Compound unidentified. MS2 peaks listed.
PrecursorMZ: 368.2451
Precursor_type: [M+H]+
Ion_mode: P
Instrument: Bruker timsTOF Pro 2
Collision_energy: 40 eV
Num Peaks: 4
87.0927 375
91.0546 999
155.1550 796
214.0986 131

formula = C21H29N5O
smiles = Cc1cc(NC(=O)N2CCN(C3CCCC3)CC2)n(Cc2ccccc2)n1
